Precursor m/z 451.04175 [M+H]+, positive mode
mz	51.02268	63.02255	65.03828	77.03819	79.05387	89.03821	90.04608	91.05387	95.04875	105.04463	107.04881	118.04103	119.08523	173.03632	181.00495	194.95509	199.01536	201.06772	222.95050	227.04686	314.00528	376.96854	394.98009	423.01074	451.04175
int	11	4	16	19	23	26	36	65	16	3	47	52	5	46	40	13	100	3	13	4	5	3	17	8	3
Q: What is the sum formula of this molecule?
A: C19H20BrN2O4P
Q: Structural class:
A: Benzene and substituted derivatives / Anilides
Q: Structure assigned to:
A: Ibrolipim
Q: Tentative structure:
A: CCOP(=O)(Cc1ccc(C(=O)Nc2ccc(Br)cc2C#N)cc1)OCC
Q: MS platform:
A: Orbitrap ID-X, MSn scans merged into one pseudo-MS2
Q: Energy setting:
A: NCE 20/30/40/60 merged
